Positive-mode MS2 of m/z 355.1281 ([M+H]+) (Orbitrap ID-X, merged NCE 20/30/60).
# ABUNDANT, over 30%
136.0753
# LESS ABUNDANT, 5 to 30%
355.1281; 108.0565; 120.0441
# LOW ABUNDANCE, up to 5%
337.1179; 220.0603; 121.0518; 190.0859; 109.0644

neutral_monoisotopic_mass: 354.1216. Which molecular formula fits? C19H18N2O5. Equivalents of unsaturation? 12. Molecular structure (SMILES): COc1cccc(N2CC(C(=O)Nc3cccc(C(=O)O)c3)CC2=O)c1.
